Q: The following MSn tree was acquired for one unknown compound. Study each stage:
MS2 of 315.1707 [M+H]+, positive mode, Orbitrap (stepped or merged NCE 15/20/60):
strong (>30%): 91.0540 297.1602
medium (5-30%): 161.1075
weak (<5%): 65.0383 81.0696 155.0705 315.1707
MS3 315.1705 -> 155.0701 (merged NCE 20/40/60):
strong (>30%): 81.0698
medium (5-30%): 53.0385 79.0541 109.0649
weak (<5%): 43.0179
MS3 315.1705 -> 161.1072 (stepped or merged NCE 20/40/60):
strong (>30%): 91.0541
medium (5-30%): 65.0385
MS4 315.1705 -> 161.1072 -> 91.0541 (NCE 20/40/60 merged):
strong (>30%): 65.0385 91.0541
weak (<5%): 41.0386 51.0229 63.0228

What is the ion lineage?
C18H23N2O3+ -(C10H12N2)-> C8H11O3+
C18H23N2O3+ -(C8H10O3)-> C10H13N2+ -(C3H6N2)-> C7H7+
{"formula": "C18H22N2O3", "smiles": "N#CCCN(Cc1ccccc1)C(=O)C1CCCCC1C(=O)O"}
